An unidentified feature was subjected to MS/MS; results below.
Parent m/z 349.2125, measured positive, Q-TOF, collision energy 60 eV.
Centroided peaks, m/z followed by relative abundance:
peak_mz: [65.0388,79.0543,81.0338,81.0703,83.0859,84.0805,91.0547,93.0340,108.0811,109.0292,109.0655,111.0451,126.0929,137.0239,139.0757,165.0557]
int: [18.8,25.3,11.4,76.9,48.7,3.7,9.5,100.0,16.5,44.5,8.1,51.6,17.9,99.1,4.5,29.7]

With [M+H]+ as the ion type, we get M = 349.2125 - 1.0073 = 348.2052.
Tolerance 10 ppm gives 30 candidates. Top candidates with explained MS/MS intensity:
C19H28N2O4 +0.9 ppm, 100%
C12H28N8O2S -1.1 ppm, 100%
C17H30F2N2OS +1.5 ppm, 82%
C15H24N8O2 +8.6 ppm, 100%
C14H26F2N6O2 -9.5 ppm, 100%
Fragment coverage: C19H28N2O4 equals C15H24N8O2. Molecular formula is C19H28N2O4 (+0.9 ppm, RDBE 7).
Sub-formulas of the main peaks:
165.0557 C9H9O3+, loss of C10H20N2O
93.0340 C6H5O+, loss of C13H24N2O3
83.0859 C6H11+, loss of C13H18N2O4
81.0703 C6H9+, loss of C13H20N2O4
79.0543 C6H7+, loss of C13H22N2O4
Fragmentation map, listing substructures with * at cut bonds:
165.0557 *Oc1ccc(C(*)=O)cc1OCC
83.0859 *C1CCC(*)CC1
81.0703 *C1CCC(*)CC1
79.0543 *C1CCC(*)CC1
Output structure CCCOc1ccc(C(=O)NC2CCC(C(N)=O)CC2)cc1OCC, formula C19H28N2O4.
